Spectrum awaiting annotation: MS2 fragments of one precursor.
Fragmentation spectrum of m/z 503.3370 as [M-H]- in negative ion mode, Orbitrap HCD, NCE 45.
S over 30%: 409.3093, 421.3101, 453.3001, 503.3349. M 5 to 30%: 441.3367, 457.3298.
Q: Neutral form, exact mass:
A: 504.3451
Q: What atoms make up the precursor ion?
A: C30H47O6-
Q: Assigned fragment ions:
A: 453.3001 C29H41O4-; 421.3101 C29H41O2-; 409.3093 C28H41O2-
Q: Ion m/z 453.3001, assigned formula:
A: C29H41O4-
Q: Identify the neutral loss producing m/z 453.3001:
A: CH6O2
Q: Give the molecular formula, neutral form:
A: C30H48O6
Q: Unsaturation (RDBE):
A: 7
Q: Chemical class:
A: Triterpenoids
Q: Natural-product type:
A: Terpenoids; Triterpenoids; Oleanane triterpenoids
Q: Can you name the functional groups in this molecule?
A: carboxylic acid; alcohol
Q: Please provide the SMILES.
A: C1CC2(C)C(CC=C3C4C(O)C(C)(C)CCC4(C(=O)O)CCC32C)C2(C)CC(O)C(O)C(C)(CO)C12
Q: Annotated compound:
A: arjungenin
